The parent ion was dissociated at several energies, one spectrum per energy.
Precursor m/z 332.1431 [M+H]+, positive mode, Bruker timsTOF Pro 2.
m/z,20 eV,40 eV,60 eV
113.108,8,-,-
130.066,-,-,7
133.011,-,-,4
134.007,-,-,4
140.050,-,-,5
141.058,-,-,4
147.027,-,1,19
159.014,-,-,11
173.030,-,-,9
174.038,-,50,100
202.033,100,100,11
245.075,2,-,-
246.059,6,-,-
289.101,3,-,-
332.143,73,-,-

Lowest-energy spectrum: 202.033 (C11H8NOS+) on top. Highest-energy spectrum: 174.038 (C10H8NS+) on top.
Fragments	202.033 C11H8NOS+, 174.038 C10H8NS+, 159.014 C9H5NS+
Formula	C17H21N3O2S
Smiles	Cc1csc(-c2ccc(C(=O)N3CCN(CCO)CC3)cc2)n1
